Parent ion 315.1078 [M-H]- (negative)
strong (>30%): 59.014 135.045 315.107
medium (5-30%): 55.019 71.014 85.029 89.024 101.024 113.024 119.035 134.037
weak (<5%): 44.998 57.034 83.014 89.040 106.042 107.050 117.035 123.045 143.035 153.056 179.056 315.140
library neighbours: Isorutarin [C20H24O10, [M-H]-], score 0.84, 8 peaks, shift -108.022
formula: C14H20O8
precursor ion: C14H19O8-
name: dopaol beta-D-glucoside
smiles: OCC1OC(OCCc2ccc(O)c(O)c2)C(O)C(O)C1O
instrument: Orbitrap ID-X, MSn scans merged into one pseudo-MS2
collision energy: stepped or merged NCE 20/30/40/60
